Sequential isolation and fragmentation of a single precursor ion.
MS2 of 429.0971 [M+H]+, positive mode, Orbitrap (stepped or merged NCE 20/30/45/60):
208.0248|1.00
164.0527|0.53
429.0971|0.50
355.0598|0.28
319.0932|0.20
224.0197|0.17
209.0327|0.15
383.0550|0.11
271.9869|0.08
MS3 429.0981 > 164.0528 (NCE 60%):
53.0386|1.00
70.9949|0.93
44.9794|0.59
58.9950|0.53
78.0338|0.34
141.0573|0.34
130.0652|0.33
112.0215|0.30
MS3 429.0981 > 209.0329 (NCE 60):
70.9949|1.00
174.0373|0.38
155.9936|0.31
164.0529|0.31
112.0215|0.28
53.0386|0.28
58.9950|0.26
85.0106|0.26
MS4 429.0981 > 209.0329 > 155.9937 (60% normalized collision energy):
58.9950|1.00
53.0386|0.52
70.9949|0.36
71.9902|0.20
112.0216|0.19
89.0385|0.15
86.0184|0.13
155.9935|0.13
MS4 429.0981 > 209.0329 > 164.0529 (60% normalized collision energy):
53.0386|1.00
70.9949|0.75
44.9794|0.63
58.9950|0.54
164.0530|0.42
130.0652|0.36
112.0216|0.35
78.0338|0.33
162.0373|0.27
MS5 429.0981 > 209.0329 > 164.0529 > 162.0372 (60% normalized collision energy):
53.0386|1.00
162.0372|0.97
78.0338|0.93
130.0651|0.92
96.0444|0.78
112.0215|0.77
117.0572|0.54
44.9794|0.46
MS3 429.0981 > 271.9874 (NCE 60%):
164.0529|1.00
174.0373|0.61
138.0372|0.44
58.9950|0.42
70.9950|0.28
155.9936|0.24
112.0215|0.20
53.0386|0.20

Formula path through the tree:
C18H25N2O4S3+ -(C8H14NO4S)-> C10H11NS2+ -(C4H5)-> C6H6NS2+
C18H25N2O4S3+ -(C8H14NO4S)-> C10H11NS2+ -(CHS)-> C9H10NS+ -(H2)-> C9H8NS+
C18H25N2O4S3+ -(C8H15NO2)-> C10H10NO2S3+
Formula: C18H24N2O4S3
Smiles: CCOC(=O)C1CCCN(S(=O)(=O)c2cc(-c3nc(C)c(C)s3)sc2C)C1
Name: ETHYL 1-{[5-(4,5-DIMETHYL-1,3-THIAZOL-2-YL)-2-METHYLTHIOPHEN-3-YL]SULFONYL}PIPERIDINE-3-CARBOXYLATE
